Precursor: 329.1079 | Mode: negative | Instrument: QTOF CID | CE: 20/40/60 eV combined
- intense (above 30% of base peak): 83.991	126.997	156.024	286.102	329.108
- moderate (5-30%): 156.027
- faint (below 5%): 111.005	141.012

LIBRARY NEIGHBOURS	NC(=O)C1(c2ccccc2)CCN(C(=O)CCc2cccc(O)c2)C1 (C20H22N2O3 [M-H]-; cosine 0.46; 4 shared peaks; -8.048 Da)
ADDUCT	[M-H]-
NEUTRAL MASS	330.1150
CANDIDATE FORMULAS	C16H18N4O2S (+0.4 ppm), C8H20ClFN8OS (-0.5 ppm), C12H18N4O7 (-7.2 ppm); 63 CHNOPSFCl formulas within 10 ppm
FORMULA	C16H18N4O2S
SMILES	NC(=O)c1csc(CNC(=O)NC2CCCc3ccccc32)n1
